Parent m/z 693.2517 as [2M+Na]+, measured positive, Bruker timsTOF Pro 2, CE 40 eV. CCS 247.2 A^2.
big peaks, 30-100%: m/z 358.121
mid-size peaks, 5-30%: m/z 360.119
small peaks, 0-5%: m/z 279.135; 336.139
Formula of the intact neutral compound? C16H21N3O3S
